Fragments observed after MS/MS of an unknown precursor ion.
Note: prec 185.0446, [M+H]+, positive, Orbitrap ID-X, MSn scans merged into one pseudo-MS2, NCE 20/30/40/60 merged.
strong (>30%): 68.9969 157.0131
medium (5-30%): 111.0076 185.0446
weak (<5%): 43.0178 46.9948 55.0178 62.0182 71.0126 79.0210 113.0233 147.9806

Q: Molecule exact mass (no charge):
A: 184.0372
Q: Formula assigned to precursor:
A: C8H9O5+
Q: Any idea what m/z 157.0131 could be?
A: C6H5O5+
Q: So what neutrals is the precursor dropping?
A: C2H4 (ethylene) to 157.0131
Q: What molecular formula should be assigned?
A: C8H8O5
Q: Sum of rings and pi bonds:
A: 5
Q: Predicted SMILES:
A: c1(C(=O)O)cc(OCC)cc(=O)o1
